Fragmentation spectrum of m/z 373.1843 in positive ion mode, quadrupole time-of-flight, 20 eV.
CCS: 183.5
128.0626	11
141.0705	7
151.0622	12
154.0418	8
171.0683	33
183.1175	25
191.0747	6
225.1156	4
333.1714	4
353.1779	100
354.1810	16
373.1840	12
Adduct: [M+H]+
Neutral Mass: 372.1762
Candidate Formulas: C20H22F2N4O (+2.3 ppm), C12H21FN10O3 (-3.2 ppm), C20H30F2S2 (+3.6 ppm), C21H31Cl2F (-4.5 ppm), C14H32N2O5S2 (+4.7 ppm); 74 CHNOPSFCl formulas within 10 ppm
Formula: C20H22F2N4O
Fragments: 353.1779 C20H22FN4O+; 333.1714 C20H21N4O+; 225.1156 C10H14FN4O+; 191.0747 C6H9F2N4O+; 171.0683 C6H8FN4O+; 154.0418 C6H5FN3O+; 151.0622 C6H7N4O+
Smiles: C(F)(F)c1c(NC(=O)NCC(C)(C)c2ccc3ccccc3c2)cnn1C
